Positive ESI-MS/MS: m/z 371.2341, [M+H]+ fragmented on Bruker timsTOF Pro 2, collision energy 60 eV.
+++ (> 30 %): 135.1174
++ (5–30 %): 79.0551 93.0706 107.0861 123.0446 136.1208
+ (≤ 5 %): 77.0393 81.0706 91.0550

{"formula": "C22H30N2O3", "smiles": "CCc1occc1C(=O)N1CCN(C(=O)C23CC4CC(CC(C4)C2)C3)CC1"}
